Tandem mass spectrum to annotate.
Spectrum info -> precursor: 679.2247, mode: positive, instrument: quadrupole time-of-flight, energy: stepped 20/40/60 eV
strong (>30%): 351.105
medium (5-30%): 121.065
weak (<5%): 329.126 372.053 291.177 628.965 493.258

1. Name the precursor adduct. [2M+Na]+
2. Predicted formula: C16H16N4O4
3. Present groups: carboxylic acid; amide; lactam; benzene ring; pyrazole
4. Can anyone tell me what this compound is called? 4-{[1-(1-methyl-1H-pyrazol-4-yl)-2-oxopyrrolidin-3-yl]carbamoyl}benzoic acid
5. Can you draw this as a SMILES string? Cn1cc(N2CCC(NC(=O)c3ccc(C(=O)O)cc3)C2=O)cn1
